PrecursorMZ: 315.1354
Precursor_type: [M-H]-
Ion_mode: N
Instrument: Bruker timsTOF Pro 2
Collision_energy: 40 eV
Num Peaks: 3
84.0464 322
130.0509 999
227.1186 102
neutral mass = 316.1423
fragments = 227.1186 C14H15N2O-; 130.0509 C5H8NO3-; 84.0464 C4H6NO-
formula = C17H20N2O4
smiles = Cc1ccc2[nH]cc(CCC(=O)N3CCOC(C(=O)O)C3)c2c1
